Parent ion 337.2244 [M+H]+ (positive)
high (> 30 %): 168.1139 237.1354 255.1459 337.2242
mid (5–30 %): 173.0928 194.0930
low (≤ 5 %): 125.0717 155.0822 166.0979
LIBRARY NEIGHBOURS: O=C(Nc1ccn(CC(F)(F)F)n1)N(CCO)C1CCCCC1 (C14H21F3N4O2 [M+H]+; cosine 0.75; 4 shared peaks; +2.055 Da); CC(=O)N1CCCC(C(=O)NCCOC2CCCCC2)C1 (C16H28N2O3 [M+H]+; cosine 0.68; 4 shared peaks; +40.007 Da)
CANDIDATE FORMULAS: C10H28N10OS (+0.9 ppm), C17H28N4O3 (+2.9 ppm), C11H29N8O2P (+6.0 ppm), C10H25FN10O2 (+7.5 ppm), C17H31ClF2N2 (+8.2 ppm); 18 CHNOPSFCl formulas within 10 ppm
FORMULA: C17H28N4O3
PRECURSOR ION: C17H29N4O3+
NAME: N-[2-(cyclohexyloxy)ethyl]-2-(1-methyl-1H-pyrazol-4-yl)morpholine-4-carboxamide
SMILES: Cn1cc(C2CN(C(=O)NCCOC3CCCCC3)CCO2)cn1
INSTRUMENT: Bruker timsTOF Pro 2
COLLISION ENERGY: 20 eV
CCS: 187.2
